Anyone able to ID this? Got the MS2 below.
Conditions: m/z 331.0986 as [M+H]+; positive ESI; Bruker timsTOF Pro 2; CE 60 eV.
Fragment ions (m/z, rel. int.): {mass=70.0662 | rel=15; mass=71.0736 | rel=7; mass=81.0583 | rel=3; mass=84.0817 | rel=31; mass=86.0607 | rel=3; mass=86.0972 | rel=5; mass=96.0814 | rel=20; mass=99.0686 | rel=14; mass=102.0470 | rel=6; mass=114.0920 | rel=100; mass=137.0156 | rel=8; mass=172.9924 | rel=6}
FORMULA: C15H20Cl2N2O2
SMILES: CC1CN(CC(=O)NCCc2ccc(Cl)cc2Cl)CCO1
